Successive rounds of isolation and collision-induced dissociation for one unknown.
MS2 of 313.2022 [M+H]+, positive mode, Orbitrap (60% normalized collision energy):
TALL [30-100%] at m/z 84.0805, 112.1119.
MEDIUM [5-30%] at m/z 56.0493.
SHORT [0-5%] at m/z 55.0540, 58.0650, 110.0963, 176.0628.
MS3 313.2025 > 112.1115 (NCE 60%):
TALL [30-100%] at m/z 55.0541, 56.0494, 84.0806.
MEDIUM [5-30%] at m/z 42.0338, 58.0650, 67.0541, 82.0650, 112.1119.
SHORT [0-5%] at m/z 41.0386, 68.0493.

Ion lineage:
C18H25N4O+ -(C11H11N3O)-> C7H14N+
Give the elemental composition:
C18H24N4O
Identify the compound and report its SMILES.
CCN1CCCC1CNCc1cccc(Oc2ncccn2)c1
